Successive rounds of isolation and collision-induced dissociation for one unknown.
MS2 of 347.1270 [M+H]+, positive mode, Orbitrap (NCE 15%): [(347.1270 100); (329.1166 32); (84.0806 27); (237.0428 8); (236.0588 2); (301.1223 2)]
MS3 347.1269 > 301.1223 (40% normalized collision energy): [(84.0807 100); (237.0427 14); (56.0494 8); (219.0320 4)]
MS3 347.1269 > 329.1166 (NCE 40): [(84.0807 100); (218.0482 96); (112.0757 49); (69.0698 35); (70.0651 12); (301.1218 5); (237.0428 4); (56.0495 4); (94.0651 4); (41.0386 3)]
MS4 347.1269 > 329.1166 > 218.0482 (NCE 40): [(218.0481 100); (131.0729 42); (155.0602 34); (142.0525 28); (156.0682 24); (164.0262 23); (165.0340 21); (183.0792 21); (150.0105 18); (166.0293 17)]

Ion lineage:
C17H20ClN4O2+ -(CH2O2)-> C16H18ClN4+
C17H20ClN4O2+ -(H2O)-> C17H18ClN4O+ -(C6H9NO)-> C11H9ClN3+
1. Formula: C17H19ClN4O2
2. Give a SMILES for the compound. Cc1cc(C(=O)NC2CCCCNC2=O)nn1-c1ccccc1Cl
